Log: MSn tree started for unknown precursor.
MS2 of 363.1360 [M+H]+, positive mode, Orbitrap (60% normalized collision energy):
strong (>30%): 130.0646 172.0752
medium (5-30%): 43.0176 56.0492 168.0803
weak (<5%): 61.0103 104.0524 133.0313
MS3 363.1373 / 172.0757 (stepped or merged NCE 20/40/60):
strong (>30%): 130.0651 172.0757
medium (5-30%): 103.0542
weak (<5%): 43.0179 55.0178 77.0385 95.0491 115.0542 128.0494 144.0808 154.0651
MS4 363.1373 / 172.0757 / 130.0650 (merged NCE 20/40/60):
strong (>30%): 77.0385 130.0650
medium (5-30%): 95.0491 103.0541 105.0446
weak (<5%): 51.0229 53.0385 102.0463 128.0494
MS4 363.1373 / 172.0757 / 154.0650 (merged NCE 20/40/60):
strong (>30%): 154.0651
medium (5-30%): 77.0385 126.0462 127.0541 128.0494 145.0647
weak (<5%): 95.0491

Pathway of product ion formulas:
C18H23N2O4S+, minus C7H13NO3S gives C11H10NO+, minus C2H2O gives C9H8N+
C18H23N2O4S+, minus C7H13NO3S gives C11H10NO+, minus H2O gives C11H8N+
formula: C18H22N2O4S
smiles: CSCCC(NC(=O)CCn1cc(C(C)=O)c2ccccc21)C(=O)O
